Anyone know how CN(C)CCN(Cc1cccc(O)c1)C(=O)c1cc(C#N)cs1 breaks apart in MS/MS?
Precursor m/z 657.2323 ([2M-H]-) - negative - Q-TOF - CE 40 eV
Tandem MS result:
ProductMz,Relative intensity,Annotation
107.9912,27,C5H2NS-
222.0691,46,C10H12N3OS-
328.1127,1000,C17H18N3O2S-
CCS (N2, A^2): 251.7
